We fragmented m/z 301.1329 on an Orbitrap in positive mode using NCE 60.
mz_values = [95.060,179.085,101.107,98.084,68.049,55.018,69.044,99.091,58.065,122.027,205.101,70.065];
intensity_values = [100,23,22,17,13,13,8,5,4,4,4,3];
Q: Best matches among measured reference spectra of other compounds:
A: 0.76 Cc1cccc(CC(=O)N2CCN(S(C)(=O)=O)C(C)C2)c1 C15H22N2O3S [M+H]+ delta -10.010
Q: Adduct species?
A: [M+H]+
Q: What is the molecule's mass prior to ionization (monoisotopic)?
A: 300.1256
Q: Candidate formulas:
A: C12H20N4O3S (0.0 ppm), C10H22F2N4S2 (+0.8 ppm), C13H13FN8 (+3.0 ppm), C7H15F3N8O2 (-4.6 ppm); 18 CHNOPSFCl formulas within 5 ppm
Q: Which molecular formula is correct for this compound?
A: C12H20N4O3S
Q: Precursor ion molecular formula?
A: C12H21N4O3S+
Q: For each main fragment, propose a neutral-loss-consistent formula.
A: 179.085 C6H15N2O2S+; 101.107 C5H13N2+; 95.060 C5H7N2+
Q: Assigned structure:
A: CC(C(=O)N1CCCN(S(C)(=O)=O)CC1)n1cccn1
